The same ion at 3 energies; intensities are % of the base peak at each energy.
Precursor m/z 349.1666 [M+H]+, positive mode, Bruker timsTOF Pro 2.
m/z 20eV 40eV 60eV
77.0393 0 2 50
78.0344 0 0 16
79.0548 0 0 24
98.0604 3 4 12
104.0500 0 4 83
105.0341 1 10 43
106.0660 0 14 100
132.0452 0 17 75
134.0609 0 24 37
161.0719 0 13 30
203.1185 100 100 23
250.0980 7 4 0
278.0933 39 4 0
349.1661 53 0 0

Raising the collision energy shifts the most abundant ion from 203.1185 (C12H15N2O+) to 106.0660 (C7H8N+).
Annotate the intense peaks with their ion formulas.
278.0933 C16H12N3O2+, 203.1185 C12H15N2O+, 161.0719 C9H9N2O+, 134.0609 C8H8NO+, 132.0452 C8H6NO+, 106.0660 C7H8N+, 105.0341 C7H5O+, 104.0500 C7H6N+
Formula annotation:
C20H20N4O2
Connectivity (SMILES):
O=C(c1cccc(NCc2noc(-c3ccccc3)n2)c1)N1CCCC1
Give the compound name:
N-[(5-phenyl-1,2,4-oxadiazol-3-yl)methyl]-3-(pyrrolidine-1-carbonyl)aniline
